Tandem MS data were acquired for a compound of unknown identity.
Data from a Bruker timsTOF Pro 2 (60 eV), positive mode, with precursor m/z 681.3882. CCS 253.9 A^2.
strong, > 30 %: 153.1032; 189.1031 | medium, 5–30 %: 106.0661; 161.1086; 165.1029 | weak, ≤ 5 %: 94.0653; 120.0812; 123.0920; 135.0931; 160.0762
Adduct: [2M+H]+
Formula: C19H24N4O2
Smiles: Cn1cc(C2OCCC2CNC2CCN(c3ccccc3)C2=O)cn1
Name: 3-({[2-(1-methyl-1H-pyrazol-4-yl)oxolan-3-yl]methyl}amino)-1-phenylpyrrolidin-2-one
